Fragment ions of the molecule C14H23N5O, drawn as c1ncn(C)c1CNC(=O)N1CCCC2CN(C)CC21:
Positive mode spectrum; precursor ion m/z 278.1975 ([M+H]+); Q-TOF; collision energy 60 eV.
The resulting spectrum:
68.049   0.04 "C4H6N+"; 82.066   0.07 "C5H8N+"; 83.060   0.19 "C4H7N2+"; 95.061   1.00 "C5H7N2+"; 99.056   0.02 "C4H7N2O+"; 110.099   0.04; 124.074   0.03 "C7H10NO+"; 138.067   0.35 "C6H8N3O+"
